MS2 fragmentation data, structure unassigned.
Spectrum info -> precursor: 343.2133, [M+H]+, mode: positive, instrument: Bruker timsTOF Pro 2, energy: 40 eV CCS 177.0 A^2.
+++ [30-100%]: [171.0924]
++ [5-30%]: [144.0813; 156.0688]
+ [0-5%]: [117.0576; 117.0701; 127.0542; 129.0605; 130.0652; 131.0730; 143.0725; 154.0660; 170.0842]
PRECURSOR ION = C19H27N4O2+
FRAGMENTS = 171.0924 C11H11N2+; 156.0688 C10H8N2+; 154.0660 C11H8N+
FORMULA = C19H26N4O2
RDBE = 9
GROUPS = amide, alcohol, tertiary amine, benzene ring, piperidine, pyrazole
SMILES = CNC(=O)CC1(O)CCCN(Cc2ccnn2-c2ccccc2C)C1
